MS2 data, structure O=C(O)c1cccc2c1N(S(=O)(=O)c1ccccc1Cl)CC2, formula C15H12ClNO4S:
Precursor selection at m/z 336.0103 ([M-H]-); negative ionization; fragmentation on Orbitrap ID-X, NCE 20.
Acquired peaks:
98.9309 ... 3
126.9951 ... 4
174.9619 ... 94
190.9569 ... 22
192.0812 ... 21
228.0580 ... 20
256.0426 ... 2
292.0198 ... 100
